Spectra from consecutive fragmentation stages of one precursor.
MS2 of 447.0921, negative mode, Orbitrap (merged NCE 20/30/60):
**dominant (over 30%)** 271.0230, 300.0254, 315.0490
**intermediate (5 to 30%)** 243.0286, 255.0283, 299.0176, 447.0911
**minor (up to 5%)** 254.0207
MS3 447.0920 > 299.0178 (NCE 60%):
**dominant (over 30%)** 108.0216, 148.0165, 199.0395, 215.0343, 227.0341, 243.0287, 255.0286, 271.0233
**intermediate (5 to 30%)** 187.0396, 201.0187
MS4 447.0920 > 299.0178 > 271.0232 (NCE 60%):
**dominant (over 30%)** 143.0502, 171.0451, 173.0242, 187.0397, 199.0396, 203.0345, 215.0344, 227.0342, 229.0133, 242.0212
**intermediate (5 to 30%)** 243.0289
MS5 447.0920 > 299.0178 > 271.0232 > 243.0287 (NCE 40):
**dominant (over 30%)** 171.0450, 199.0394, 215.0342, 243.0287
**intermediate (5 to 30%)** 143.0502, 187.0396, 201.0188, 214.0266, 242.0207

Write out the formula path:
C21H19O11- -(C6H12O4)-> C15H7O7- -(CO)-> C14H7O6- -(CO)-> C13H7O5-
1. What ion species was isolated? [M-H]-
2. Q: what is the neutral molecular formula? C21H20O11
3. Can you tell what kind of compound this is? Phenylpropanoids and polyketides > Flavonoids > Flavonoid glycosides
4. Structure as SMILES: COc1c(-c2ccc(O)c(OC3OCC(O)C(O)C3O)c2)oc2cc(O)cc(O)c2c1=O
5. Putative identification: Quercetin 3-methyl ether 3'-xyloside
6. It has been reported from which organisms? Nymphaea alba, Dacrycarpus dacrydioides
